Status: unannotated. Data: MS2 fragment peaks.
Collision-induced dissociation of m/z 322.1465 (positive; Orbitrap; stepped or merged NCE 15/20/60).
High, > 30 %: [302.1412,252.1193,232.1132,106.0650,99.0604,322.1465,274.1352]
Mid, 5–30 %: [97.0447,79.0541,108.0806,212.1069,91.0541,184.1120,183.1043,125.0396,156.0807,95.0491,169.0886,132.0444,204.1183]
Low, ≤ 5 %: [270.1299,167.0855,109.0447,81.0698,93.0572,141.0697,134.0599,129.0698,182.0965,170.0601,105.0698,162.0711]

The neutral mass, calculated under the [M+H]+ assumption, is 322.1465 - 1.0073 = 321.1392 Da.
Got 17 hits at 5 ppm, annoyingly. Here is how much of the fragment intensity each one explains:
C18H16FN5 +0.8 ppm, 91%
C15H17F2N5O -2.8 ppm, 100%
C17H21ClFN3 -4.9 ppm, 78%
The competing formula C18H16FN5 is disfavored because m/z 212.1069, explained by C15H17F2N5O as C14H14NO+, is not a subformula ion of it.
Best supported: C15H17F2N5O, mass error -2.8 ppm, RDBE 9.
Main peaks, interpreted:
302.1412 C15H17FN5O+, loss of hydrogen fluoride (FH)
252.1193 C14H16F2NO+, loss of CH2N4
232.1132 C14H15FNO+, loss of CH3FN4
106.0650 C7H8N+, loss of C8H10F2N4O
99.0604 C6H8F+, loss of C9H10FN5O
Conclusion: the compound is c1(NC(=O)C2CCCC(F)(F)C2)cccc(Cc2nn[nH]n2)c1, formula C15H17F2N5O.
